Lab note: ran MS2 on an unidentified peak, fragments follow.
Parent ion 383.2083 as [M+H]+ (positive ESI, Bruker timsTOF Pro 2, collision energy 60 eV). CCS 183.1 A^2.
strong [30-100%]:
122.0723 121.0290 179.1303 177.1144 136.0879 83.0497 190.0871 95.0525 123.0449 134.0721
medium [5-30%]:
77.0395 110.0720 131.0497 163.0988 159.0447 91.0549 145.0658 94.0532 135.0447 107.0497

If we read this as [M+H]+, the neutral should be 383.2083 - 1.0073 = 382.2010 Da.
My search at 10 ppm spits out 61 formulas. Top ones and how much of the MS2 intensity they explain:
C21H26N4O3 +1.4 ppm, 94%
C18H27FN4O4 -1.6 ppm, 94%
C15H27N8O2P +4.1 ppm, 94%
C14H23FN10O2 +5.4 ppm, 94%
Candidate C21H26N4O3 preferred (+1.4 ppm, RDBE 11); candidates such as C18H27FN4O4 achieve the same coverage only with more heteroatom kinds.
Candidate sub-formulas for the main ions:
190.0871 C11H12NO2+, loss of C10H15N3O
179.1303 C9H15N4+, loss of C12H12O3
177.1144 C9H13N4+, loss of C12H14O3
136.0879 C7H10N3+, loss of C14H17NO3
134.0721 C7H8N3+, loss of C14H19NO3
123.0449 C7H7O2+, loss of C14H20N4O
122.0723 C6H8N3+, loss of C15H19NO3
121.0290 C7H5O2+, loss of C14H22N4O
83.0497 C5H7O+, loss of C16H20N4O2
Answer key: 2-methyl-4-(4-{2-[(oxolan-2-yl)methoxy]benzoyl}piperazin-1-yl)pyrimidine (C21H26N4O3); SMILES O(CC1CCCO1)c1ccccc1C(=O)N1CCN(c2ccnc(C)n2)CC1
